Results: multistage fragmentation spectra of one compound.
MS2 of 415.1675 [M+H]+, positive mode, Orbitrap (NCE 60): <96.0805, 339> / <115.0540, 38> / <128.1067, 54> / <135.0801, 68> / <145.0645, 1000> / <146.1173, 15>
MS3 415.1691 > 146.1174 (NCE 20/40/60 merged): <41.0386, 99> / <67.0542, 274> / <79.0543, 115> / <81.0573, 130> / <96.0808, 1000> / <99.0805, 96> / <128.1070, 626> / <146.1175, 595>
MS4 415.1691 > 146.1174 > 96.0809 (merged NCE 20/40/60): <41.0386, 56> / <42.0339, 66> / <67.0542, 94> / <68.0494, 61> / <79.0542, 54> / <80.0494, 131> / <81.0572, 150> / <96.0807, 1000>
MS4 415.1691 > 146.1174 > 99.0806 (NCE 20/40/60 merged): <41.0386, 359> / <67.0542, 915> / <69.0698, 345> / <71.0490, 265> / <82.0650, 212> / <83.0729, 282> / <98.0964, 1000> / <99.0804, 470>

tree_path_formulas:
C22H27N2O4S+ -(C15H11NO2S)-> C7H16NO2+ -(CH6O2)-> C6H10N+
C22H27N2O4S+ -(C15H11NO2S)-> C7H16NO2+ -(CH5NO)-> C6H11O+
Q: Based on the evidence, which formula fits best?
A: C22H26N2O4S
Q: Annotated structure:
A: COCC1(O)CCN(C(=O)c2ccsc2NC(=O)c2ccc3c(c2)CCC3)CC1
